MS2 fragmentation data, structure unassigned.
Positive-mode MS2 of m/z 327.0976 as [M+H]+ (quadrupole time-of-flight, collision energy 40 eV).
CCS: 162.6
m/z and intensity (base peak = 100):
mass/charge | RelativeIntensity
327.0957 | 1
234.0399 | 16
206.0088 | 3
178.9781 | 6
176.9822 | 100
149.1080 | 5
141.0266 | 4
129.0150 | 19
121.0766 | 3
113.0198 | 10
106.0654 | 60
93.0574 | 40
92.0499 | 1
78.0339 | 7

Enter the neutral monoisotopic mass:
326.0901
Precursor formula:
C15H17F2N2O2S+
Major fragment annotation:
234.0399 C9H10F2NO2S+; 176.9822 C6H3F2O2S+; 113.0198 C6H3F2+; 106.0654 C7H8N+; 93.0574 C6H7N+; 78.0339 C5H4N+
Composition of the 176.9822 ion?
C6H3F2O2S+
Loss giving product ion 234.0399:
C6H7N
What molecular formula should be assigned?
C15H16F2N2O2S
Determine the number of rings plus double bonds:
8
Which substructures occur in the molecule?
sulfonamide; benzene ring; pyridine; aryl fluoride
Structure, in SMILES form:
CCN(CCc1ccccn1)S(=O)(=O)c1c(F)cccc1F
